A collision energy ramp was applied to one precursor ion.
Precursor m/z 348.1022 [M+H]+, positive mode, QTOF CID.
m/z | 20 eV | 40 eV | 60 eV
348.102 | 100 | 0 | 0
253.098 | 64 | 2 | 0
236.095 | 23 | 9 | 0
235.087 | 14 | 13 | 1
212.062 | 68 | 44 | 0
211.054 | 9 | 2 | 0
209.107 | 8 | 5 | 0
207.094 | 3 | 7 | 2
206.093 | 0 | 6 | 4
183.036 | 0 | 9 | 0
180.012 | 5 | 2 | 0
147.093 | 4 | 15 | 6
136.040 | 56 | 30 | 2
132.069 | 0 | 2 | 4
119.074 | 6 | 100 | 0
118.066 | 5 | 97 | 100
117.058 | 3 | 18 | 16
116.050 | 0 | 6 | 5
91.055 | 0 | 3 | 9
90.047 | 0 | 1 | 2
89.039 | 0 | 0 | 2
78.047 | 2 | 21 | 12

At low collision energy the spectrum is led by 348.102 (C16H18N3O4S+); at high energy, 118.066 (C8H8N+) takes over.
1. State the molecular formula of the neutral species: C16H17N3O4S
2. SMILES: CNS(=O)(=O)c1ccc2c(c1)N(Cc1ccccc1[N+](=O)[O-])CC2
